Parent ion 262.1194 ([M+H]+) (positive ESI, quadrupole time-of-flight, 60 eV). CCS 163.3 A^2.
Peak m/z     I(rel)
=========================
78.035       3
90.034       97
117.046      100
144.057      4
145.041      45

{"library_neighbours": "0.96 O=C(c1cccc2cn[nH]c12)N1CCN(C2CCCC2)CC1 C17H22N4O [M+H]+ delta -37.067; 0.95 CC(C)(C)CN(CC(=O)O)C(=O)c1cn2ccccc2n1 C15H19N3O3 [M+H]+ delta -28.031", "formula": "C13H15N3O3", "precursor_ion": "C13H16N3O3+", "fragments": "145.041 C8H5N2O+, 144.057 C8H6N3+, 117.046 C7H5N2+", "groups": "carboxylic acid, amide, pyridine, imidazole", "smiles": "CC(C)C(NC(=O)c1cn2ccccc2n1)C(=O)O"}
